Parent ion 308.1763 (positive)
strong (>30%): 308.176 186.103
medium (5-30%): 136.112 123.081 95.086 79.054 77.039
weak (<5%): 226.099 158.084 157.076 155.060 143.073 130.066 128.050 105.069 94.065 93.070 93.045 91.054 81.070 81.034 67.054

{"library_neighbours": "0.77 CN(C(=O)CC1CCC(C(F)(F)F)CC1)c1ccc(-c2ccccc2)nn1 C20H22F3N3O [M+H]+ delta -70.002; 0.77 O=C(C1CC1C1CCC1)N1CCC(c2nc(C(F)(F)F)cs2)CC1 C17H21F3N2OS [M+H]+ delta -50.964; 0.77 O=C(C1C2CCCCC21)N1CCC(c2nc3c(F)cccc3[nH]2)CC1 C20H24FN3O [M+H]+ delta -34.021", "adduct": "[M+H]+", "candidate_formulas": "C19H21N3O (+1.8 ppm), C11H22F5N3O (+2.3 ppm), C14H27FNO3P (-7.3 ppm), C15H27ClFNO2 (-7.9 ppm); 17 CHNOPSFCl formulas within 10 ppm", "formula": "C19H21N3O", "fragments": "186.103 C11H12N3+; 155.060 C10H7N2+; 136.112 C9H14N+; 123.081 C8H11O+; 95.086 C7H11+; 79.054 C6H7+; 77.039 C6H5+; 67.054 C5H7+", "diagnostic_ions": "77.039 = phenyl", "groups": "amide, benzene ring", "smiles": "CN(C(=O)C1C2CCCCC21)c1ccc(-c2ccccc2)nn1", "instrument": "Bruker timsTOF Pro 2", "collision_energy": "20/40/60 eV combined", "ccs": "180.2"}
